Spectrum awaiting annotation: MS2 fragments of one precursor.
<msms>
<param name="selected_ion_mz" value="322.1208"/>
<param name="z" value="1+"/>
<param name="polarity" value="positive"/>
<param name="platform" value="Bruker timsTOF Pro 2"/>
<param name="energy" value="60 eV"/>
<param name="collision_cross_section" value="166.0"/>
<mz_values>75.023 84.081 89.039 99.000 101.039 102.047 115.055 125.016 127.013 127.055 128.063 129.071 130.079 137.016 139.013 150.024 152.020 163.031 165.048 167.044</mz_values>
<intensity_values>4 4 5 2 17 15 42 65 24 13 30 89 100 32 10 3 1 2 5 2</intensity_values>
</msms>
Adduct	[M+H]+
Formula	C17H20ClNO3
Name	1-[1-(2-chlorophenyl)cyclobutanecarbonyl]piperidine-3-carboxylic acid
Smiles	c1cccc(C2(C(=O)N3CCCC(C(=O)O)C3)CCC2)c1Cl
